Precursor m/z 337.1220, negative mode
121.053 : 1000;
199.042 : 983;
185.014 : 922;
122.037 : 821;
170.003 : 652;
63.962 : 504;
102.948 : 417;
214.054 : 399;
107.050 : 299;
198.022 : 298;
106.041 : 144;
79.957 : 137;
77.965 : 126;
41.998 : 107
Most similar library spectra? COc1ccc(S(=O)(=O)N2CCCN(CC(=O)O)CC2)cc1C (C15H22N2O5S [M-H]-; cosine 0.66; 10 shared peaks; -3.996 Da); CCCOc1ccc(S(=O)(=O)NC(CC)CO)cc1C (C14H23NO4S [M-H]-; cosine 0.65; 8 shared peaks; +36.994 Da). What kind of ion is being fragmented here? [M-H]-. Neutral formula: C16H22N2O4S. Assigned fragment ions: 214.054 C9H12NO3S-, 199.042 C9H11O3S-, 198.022 C8H8NO3S-, 185.014 C7H7NO3S-, 170.003 C7H6O3S-, 121.053 C7H7NO-, 107.050 C7H7O-, 63.962 O2S-. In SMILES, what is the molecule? CCOc1ccc(S(=O)(=O)NCC(O)c2cccn2C)cc1C. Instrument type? Orbitrap ID-X. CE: NCE 60.
